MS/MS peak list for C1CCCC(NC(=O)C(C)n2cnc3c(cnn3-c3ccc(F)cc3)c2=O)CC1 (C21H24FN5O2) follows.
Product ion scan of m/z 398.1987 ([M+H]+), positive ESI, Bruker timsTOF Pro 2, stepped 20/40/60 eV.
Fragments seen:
ProductMz,Abundance,annotation
97.101,2,C7H13+
112.112,3,C7H14N+
134.040,5,
140.143,6,C9H18N+
159.036,7,
176.063,4,
186.047,24,
204.057,6,
213.058,31,C11H6FN4+
214.042,4,C11H5FN3O+
215.072,3,C11H8FN4+
231.068,23,C11H8FN4O+
257.084,100,C13H10FN4O+
285.079,81,C14H10FN4O2+
398.200,45,C21H25FN5O2+
